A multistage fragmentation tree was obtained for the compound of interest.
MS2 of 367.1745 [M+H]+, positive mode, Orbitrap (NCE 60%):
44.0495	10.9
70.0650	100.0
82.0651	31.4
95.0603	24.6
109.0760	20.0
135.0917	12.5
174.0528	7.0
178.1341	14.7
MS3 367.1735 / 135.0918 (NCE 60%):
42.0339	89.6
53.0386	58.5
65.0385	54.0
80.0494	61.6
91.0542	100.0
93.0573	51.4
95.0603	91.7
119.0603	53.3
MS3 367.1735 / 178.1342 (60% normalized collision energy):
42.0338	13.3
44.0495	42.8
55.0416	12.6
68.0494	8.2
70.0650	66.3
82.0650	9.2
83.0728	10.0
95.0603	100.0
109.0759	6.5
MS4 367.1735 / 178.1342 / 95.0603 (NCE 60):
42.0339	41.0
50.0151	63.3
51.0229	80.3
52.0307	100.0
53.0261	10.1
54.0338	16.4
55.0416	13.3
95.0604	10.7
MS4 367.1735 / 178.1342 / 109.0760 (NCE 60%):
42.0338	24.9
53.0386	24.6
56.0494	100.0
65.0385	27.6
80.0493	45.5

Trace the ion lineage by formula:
C18H22F3N4O+, minus C10H11F3N2O gives C8H11N2+
C18H22F3N4O+, minus C8H6F3NO gives C10H16N3+, minus C5H9N gives C5H7N2+
C18H22F3N4O+, minus C8H6F3NO gives C10H16N3+, minus C4H7N gives C6H9N2+
1. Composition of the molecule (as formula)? C18H21F3N4O
2. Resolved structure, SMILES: Cn1nccc1C1CCCN(CC(=O)Nc2cccc(C(F)(F)F)c2)C1
